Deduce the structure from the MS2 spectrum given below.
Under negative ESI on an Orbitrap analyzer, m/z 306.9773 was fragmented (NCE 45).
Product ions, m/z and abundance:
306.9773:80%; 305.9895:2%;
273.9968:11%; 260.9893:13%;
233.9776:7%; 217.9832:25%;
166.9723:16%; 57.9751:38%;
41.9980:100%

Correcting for [M-H]-, the parent compound comes out at 306.9773 + 1.0073 = 307.9846 Da.
Mass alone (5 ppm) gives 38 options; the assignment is C13H9ClN2OS2, error +0.3 ppm, RDBE 10.
Diagnostic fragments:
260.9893 C12H6ClN2OS-, loss of CH2S
41.9980 CNO-, loss of C12H8ClNS2; cyanate
Suggested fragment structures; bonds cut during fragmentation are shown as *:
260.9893 *c1nc2scc(-c3ccc(Cl)cc3)c2c(=O)[nH]1
Taken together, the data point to 5-(4-chlorophenyl)-2-(methylsulfanyl)thieno[2,3-d]pyrimidin-4(3H)-one (C13H9ClN2OS2; CSc1nc2scc(-c3ccc(Cl)cc3)c2c(=O)[nH]1).
